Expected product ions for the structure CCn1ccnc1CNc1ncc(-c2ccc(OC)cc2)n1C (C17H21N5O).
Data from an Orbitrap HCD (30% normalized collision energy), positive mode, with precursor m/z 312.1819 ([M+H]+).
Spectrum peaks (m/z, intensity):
97.0760 45 C5H9N2+
101.1073 8
109.0759 62 C6H9N2+
110.0837 2 C6H10N2+
163.0537 4
203.1050 5 C11H13N3O+
216.1132 100 C12H14N3O+
253.1337 4
312.1819 16 C17H22N5O+
